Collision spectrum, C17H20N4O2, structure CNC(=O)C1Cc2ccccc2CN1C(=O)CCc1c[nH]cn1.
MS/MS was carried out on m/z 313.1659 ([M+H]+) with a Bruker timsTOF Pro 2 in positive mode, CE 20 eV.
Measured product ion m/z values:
above 30% of base peak: [132.081 / 282.124 / 123.056 / 191.118]
5-30%: [313.166 / 109.077]
below 5%: [125.071 / 254.129 / 81.045]
Collision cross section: 171.6
